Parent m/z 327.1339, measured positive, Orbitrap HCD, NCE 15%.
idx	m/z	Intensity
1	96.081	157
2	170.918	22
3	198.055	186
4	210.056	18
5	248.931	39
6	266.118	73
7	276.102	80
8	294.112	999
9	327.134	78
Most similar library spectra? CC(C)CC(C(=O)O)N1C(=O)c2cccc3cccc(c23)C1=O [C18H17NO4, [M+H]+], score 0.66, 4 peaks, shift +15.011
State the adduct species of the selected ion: [M+H]+
Candidate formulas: C18H18N2O4 (-0.1 ppm), C10H19F5N2O4 (+0.4 ppm), C11H20F6N2S (+4.6 ppm), C11H15FN8O3 (+4.6 ppm); 26 CHNOPSFCl formulas within 5 ppm
Which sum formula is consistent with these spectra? C18H18N2O4
What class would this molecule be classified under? Organoheterocyclic compounds > Isoquinolines and derivatives > Isoquinolones and derivatives
Name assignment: scriptaid
Q: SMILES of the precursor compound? O=C(CCCCCN1C(=O)c2cccc3cccc(c23)C1=O)NO
